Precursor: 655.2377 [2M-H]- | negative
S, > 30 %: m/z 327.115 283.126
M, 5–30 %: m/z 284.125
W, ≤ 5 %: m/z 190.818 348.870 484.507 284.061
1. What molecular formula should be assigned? C18H17FN2O3
2. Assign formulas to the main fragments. 327.115 C18H16FN2O3-
3. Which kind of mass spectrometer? Bruker timsTOF Pro 2
4. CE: stepped 20/40/60 eV
5. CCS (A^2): 289.2
